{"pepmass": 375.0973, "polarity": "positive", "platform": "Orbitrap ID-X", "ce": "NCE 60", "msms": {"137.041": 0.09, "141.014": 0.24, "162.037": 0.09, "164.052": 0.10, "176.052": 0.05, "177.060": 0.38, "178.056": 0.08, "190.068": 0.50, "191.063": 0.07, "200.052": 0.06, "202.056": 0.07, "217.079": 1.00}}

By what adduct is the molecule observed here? [M+H]+. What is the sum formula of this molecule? C19H16F2N2O2S. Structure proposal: c1ccc(F)c(C(=O)OC2CN(c3nc4c(C)ccc(C)c4s3)C2)c1F.
